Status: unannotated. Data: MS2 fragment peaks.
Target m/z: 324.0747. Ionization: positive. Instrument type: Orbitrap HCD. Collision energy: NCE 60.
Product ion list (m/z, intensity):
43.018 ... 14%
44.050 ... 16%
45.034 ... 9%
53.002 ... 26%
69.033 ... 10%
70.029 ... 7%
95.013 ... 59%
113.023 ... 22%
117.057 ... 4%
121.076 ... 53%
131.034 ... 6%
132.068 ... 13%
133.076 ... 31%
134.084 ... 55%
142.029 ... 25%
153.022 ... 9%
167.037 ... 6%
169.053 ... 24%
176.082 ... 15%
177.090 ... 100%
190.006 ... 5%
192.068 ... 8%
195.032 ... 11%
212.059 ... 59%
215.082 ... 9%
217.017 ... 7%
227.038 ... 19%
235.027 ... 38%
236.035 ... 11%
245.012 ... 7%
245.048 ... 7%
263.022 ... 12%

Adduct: [M+H]+
Formula: C14H14ClN3O4
Smiles: O=C1NCCN1c1cc(NC(=O)C2(C(=O)O)CC2)ccc1Cl
